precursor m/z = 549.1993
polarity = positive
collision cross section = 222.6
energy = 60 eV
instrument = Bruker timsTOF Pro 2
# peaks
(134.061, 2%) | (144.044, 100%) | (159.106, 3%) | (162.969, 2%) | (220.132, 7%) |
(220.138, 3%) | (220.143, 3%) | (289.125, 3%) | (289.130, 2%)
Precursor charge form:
[2M+H]+
Neutral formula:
C14H14N2O4
Fragment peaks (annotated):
144.044 C9H6NO+
Substructure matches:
carboxylic acid; amide; benzene ring; indole; morpholine
Top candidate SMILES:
c1c[nH]c2ccc(C(=O)N3CCOCC3C(=O)O)cc12
Annotated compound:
4-(1H-indole-5-carbonyl)morpholine-3-carboxylic acid
